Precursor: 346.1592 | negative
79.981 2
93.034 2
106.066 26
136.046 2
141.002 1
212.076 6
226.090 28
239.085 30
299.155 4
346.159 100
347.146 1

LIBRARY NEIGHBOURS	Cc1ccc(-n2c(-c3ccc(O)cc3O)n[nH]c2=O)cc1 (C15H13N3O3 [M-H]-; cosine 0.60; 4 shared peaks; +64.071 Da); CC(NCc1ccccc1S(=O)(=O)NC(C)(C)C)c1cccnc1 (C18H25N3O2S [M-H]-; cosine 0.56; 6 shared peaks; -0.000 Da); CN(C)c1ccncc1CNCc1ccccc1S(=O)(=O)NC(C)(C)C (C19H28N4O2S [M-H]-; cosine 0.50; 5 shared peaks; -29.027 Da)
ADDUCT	[M-H]-
NEUTRAL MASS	347.1667
FORMULA	C18H25N3O2S
GROUPS	secondary amine, sulfonamide, benzene ring, pyridine
SMILES	CC(NCc1ccccc1S(=O)(=O)NC(C)(C)C)c1ccncc1
INSTRUMENT	Bruker timsTOF Pro 2
COLLISION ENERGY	stepped 20/40/60 eV
CCS	187.1
